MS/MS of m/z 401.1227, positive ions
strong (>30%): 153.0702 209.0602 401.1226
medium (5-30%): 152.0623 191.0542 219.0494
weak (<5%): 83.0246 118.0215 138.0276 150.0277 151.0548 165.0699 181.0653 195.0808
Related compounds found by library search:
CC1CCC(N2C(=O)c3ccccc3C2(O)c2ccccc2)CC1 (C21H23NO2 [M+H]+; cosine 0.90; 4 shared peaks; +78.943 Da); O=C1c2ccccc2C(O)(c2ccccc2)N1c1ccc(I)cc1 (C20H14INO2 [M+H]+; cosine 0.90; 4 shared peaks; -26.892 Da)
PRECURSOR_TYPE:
[M+H]+
Chemical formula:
C20H15F3N4O2
Fragment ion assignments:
219.0494 C7H6F3N4O+; 209.0602 C14H9O2+; 191.0542 C6H6F3N4+; 165.0699 C13H9+; 153.0702 C12H9+
Q: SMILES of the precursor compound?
Cc1c(C(=O)N2CCn3c(nnc3C(F)(F)F)C2)oc2c1ccc1ccccc12
MS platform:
Bruker timsTOF Pro 2
Which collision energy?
20/40/60 eV combined
CCS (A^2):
193.5
